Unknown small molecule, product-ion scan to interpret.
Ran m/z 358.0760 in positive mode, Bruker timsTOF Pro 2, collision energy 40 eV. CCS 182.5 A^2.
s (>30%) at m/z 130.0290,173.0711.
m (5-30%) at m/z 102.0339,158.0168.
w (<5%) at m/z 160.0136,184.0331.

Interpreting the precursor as [M+H]+ gives M = 358.0760 - 1.0073, i.e. 357.0687 Da.
Elemental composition C18H13ClFN3O2 (+1.9 ppm, RDBE 13), picked from 119 formulas within 10 ppm.
My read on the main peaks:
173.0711 C10H9N2O+, loss of C8H5ClFNO
158.0168 C7H6ClFN+, loss of C11H8N2O2
130.0290 C8H4NO+, loss of C10H10ClFN2O
102.0339 C7H4N+, loss of C11H10ClFN2O2
This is 3-[2-(2-chloro-6-fluorophenyl)-3-oxopiperazine-1-carbonyl]benzonitrile (C18H13ClFN3O2): C1CN(C(=O)c2cccc(C#N)c2)C(c2c(F)cccc2Cl)C(=O)N1
